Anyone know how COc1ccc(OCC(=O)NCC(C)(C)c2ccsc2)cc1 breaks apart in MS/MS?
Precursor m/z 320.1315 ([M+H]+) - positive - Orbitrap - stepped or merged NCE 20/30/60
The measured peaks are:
over 30%: 97.010	109.064	137.059	139.057	182.081	320.132
5 to 30%: 55.054	72.080	111.026	124.052	125.059	236.128
